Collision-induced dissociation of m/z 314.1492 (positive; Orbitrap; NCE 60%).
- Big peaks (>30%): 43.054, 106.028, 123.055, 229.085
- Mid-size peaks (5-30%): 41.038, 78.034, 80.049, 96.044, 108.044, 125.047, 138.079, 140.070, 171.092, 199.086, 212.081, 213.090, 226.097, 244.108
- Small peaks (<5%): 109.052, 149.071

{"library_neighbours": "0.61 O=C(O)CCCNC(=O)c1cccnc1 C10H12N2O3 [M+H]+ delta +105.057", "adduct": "[M+H]+", "candidate_formulas": "C12H19F4N3O2 (+1.9 ppm), C17H19N3O3 (-2.3 ppm), C17H22ClF2N (+3.3 ppm); 17 CHNOPSFCl formulas within 5 ppm", "formula": "C17H19N3O3", "fragments": "123.055 C6H7N2O+, 106.028 C6H4NO+, 43.054 C3H7+", "groups": "amide, methoxy, benzene ring, pyridine", "smiles": "C(C)(C)C(=O)Nc1ccc(NC(=O)c2cccnc2)cc1OC", "name": "N-[4-(isobutyrylamino)-3-methoxyphenyl]nicotinamide"}
